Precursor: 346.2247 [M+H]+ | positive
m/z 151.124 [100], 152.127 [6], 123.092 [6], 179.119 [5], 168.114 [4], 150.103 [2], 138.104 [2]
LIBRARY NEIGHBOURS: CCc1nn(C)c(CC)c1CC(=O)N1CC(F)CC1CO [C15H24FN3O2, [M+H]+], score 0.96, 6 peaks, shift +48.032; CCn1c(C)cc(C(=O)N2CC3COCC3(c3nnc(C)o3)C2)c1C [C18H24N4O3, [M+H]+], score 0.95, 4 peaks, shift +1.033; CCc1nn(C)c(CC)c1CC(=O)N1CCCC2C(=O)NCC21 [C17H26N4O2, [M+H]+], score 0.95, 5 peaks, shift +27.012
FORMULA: C18H27N5O2
SMILES: CCc1nn(C)c(CC)c1CC(=O)NC1CCOC1c1cnn(C)c1
INSTRUMENT: Bruker timsTOF Pro 2
COLLISION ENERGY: 40 eV
CCS: 187.1
